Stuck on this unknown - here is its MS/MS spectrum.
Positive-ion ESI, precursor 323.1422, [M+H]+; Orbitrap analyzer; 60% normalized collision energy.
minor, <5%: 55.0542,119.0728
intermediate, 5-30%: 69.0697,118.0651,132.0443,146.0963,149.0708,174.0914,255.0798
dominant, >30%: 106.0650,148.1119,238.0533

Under [M+H]+, neutral M equals 323.1422 - 1.0073 = 322.1349 Da.
23 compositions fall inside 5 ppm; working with C16H22N2O3S (-0.6 ppm; RDBE 7).
Fragment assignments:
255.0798 C11H15N2O3S+, loss of C5H8
238.0533 C11H12NO3S+, loss of C5H11N
174.0914 C11H12NO+, loss of C5H11NO2S
149.0708 C8H9N2O+, loss of C8H14O2S
148.1119 C10H14N+, loss of C6H9NO3S
146.0963 C10H12N+, loss of C6H11NO3S
132.0443 C8H6NO+, loss of C8H17NO2S
106.0650 C7H8N+, loss of C9H15NO3S
69.0697 C5H9+, loss of C11H14N2O3S
Candidate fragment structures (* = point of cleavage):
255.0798 *NC(=O)c1ccc(N2CCCCS2(=O)=O)cc1
238.0533 *C(=O)c1ccc(N2CCCCS2(=O)=O)cc1
69.0697 *C1CCCC1
So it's O=C(NC1CCCC1)c1ccc(N2CCCCS2(=O)=O)cc1, which fits C16H22N2O3S.
